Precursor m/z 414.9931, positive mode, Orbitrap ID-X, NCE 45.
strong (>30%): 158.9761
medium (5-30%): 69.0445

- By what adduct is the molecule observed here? [M+H]+
- Give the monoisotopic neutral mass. 413.9860
- Formula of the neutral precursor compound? C18H14Cl4N2O
- Major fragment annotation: 158.9761 C7H5Cl2+; 69.0445 C3H5N2+
- Going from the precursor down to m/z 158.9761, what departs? C11H10Cl2N2O
- Substructures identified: benzene ring; imidazole; aryl chloride
- What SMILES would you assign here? Clc1ccc(C(Cn2ccnc2)OCc2c(Cl)cccc2Cl)c(Cl)c1
- Identify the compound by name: Isoconazole
